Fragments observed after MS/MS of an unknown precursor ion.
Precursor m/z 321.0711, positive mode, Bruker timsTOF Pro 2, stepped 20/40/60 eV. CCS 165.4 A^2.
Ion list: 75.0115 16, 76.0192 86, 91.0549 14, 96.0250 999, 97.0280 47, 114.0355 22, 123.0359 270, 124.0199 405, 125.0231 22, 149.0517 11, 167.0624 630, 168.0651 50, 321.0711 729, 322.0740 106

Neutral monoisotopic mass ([M+H]+): 321.0711 - 1.0073 = 320.0638 Da
For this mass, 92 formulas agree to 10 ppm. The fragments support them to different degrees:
C12H14F2N2O4S -1.3 ppm, 96%
C10H8F4N6O2 -2.1 ppm, 96%
C15H13FN2O3S +2.3 ppm, 96%
C11H12F3N4O2P -3.7 ppm, 96%
Explained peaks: C15H13FN2O3S ties C10H8F4N6O2. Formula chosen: C15H13FN2O3S (+2.3 ppm, RDBE 10).
Can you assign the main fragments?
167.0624 C8H8FN2O+, loss of C7H6O2S
124.0199 C6H3FNO+, loss of C9H11NO2S
123.0359 C6H4FN2+, loss of C9H10O3S
96.0250 C5H3FN+, loss of C10H11NO3S
Cleavage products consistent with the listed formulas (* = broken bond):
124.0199 *C(=O)c1ccc(F)cn1
96.0250 *c1ccc(F)cn1
Answer: C15H13FN2O3S, O=C(c1ccc(F)cn1)N1CCS(=O)(=O)c2ccccc2C1
